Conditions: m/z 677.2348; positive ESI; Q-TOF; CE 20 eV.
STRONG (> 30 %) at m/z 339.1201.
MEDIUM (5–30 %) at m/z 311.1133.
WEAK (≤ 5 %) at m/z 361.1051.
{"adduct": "[2M+H]+", "neutral_mass": "338.1127", "formula": "C16H14N6O3", "fragments": "339.1201 C16H15N6O3+", "smiles": "CN(Cc1cccc([N+](=O)[O-])c1)C(=O)c1cccc(-n2cnnn2)c1"}
